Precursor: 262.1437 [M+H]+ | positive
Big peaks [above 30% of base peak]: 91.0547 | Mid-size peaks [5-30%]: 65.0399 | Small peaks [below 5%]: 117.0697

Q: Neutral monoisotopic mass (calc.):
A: 261.1365
Q: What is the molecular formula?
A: C15H19NO3
Q: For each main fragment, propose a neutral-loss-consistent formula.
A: 117.0697 C9H9+; 91.0547 C7H7+; 65.0399 C5H5+
Q: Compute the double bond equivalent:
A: 7
Q: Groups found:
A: carboxylic acid; amide; benzene ring
Q: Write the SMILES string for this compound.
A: N(C)(CC(=O)O)C(=O)C1(c2ccccc2)CCCC1
Q: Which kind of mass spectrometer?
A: Bruker timsTOF Pro 2
Q: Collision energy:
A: 60 eV
Q: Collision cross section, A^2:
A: 156.4
